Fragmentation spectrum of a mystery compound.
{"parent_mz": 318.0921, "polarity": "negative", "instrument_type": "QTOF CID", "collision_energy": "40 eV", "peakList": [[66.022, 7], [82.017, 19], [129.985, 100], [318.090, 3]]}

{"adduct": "[M-H]-", "formula": "C15H17N3O3S", "smiles": "O=S(=O)(c1cn[nH]c1)N1CC2(CCOCC2)c2ccccc21", "name": "1-(1H-pyrazole-4-sulfonyl)-1,2-dihydrospiro[indole-3,4'-oxane]"}
